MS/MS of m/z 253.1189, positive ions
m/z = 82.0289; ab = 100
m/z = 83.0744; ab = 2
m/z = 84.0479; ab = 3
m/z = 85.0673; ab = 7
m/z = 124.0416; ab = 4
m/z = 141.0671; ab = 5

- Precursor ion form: [M+H]+
- Possible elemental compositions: C12H16N2O4 (+2.4 ppm), C13H12N6 (-2.9 ppm), C10H21O5P (-4.1 ppm), C13H17FN2S (+7.8 ppm); 14 CHNOPSFCl formulas within 10 ppm
- So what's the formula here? C12H16N2O4
- SMILES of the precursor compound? C=C(C)CC(NC(=O)c1c(C)noc1C)C(=O)O
- Instrument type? Bruker timsTOF Pro 2
- Which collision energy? 60 eV
- Collision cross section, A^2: 153.9
